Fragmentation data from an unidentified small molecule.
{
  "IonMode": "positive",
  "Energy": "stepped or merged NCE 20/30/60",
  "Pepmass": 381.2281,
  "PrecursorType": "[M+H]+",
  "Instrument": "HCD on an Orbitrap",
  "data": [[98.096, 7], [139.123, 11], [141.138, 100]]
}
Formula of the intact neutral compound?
C22H28N4O2
What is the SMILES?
C1CCCC2CN(C(=O)NCc3ccc(Cn4ccccc4=O)cc3)CCN12
Best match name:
N-({4-[(2-oxo-1,2-dihydropyridin-1-yl)methyl]phenyl}methyl)-octahydro-1H-pyrido[1,2-a]pyrazine-2-carboxamide
